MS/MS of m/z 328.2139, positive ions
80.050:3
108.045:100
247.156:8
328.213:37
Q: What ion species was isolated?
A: [M+H]+
Q: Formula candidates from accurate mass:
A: C18H25N5O (+2.2 ppm), C17H30ClN3O (-3.4 ppm), C18H33NS2 (+3.6 ppm), C12H27F2N5O3 (-4.8 ppm), C11H30N5O4P (+9.4 ppm); 17 CHNOPSFCl formulas within 10 ppm
Q: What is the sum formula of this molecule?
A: C18H25N5O
Q: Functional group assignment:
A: amide, pyrrolidine
Q: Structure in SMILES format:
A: CC(C)c1n[nH]c(C2CN(C(=O)c3ccn(C)c3)CC2C2CC2)n1
Q: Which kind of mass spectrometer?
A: Bruker timsTOF Pro 2
Q: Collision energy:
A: 20/40/60 eV combined
Q: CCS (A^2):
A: 180.9
